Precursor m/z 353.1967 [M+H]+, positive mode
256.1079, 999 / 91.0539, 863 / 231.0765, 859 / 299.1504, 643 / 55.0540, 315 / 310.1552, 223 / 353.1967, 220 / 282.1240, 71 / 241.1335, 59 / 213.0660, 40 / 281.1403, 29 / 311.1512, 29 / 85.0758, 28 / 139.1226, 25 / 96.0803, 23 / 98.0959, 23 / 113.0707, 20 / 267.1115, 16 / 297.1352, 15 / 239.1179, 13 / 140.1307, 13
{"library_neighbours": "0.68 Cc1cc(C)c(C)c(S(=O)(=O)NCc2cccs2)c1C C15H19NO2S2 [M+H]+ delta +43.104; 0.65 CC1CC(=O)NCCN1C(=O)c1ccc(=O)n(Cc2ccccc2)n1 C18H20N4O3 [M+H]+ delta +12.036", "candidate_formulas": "C20H32OS2 (-0.1 ppm), C20H24N4O2 (-1.4 ppm), C13H29FN6S2 (+4.3 ppm); 21 CHNOPSFCl formulas within 5 ppm", "formula": "C20H24N4O2", "precursor_ion": "C20H25N4O2+", "diagnostic_ions": "91.0539 = benzyl/tropylium", "smiles": "n1cc(OCc2ccccc2)ncc1C(=O)N1CCN(CC2CC2)CC1", "instrument": "Orbitrap ID-X", "collision_energy": "NCE 30"}
